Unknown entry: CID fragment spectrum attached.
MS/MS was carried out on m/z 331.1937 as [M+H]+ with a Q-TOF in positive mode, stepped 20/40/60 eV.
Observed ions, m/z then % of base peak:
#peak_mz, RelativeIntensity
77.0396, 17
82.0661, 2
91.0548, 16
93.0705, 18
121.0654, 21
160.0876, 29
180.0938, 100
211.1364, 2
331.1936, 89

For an [M+H]+ ion, the uncharged species has mass 331.1937 - 1.0073 = 330.1864 Da.
Of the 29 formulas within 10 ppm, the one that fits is C18H23FN4O (+2.5 ppm, RDBE 9).
Key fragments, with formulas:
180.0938 C9H11FN3+, loss of C9H13NO
121.0654 C8H9O+, loss of C10H15FN4
Fragment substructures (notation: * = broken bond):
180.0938 *CC1CC(F)CN1c1ccncn1
121.0654 *Cc1ccc(CO)cc1
We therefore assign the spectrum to CN(Cc1ccc(CO)cc1)CC1CC(F)CN1c1ccncn1, a compound of formula C18H23FN4O.
